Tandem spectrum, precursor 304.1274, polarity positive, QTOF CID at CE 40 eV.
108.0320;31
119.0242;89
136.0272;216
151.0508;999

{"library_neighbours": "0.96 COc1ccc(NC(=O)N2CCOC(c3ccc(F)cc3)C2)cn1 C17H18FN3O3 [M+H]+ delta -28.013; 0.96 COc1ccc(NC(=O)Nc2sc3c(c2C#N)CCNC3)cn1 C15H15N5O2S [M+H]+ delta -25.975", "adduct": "[M+H]+", "formula": "C13H16F3N3O2", "fragments": "151.0508 C7H7N2O2+; 136.0272 C6H4N2O2+; 119.0242 C6H3N2O+", "smiles": "COc1ccc(NC(=O)N2CCCC(C(F)(F)F)C2)cn1"}
